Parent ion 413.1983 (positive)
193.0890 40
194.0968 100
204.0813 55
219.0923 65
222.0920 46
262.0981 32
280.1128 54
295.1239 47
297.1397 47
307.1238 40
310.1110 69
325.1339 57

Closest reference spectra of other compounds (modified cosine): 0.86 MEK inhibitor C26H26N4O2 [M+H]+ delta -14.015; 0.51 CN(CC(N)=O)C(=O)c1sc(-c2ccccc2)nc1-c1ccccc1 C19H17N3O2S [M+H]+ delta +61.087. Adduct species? [M+H]+. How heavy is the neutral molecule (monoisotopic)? 412.1899. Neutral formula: C25H24N4O2. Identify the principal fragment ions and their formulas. 325.1339 C22H17N2O+; 310.1110 C21H14N2O+; 297.1397 C21H17N2+; 295.1239 C21H15N2+; 219.0923 C15H11N2+; 204.0813 C15H10N+; 194.0968 C14H12N+; 193.0890 C14H11N+. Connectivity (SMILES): [nH]1c(O)c(C(=Nc2cccc(CN(C)C)c2)c2ccccc2)c2ccc(C(N)=O)cc12. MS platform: Orbitrap ID-X. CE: NCE 60.
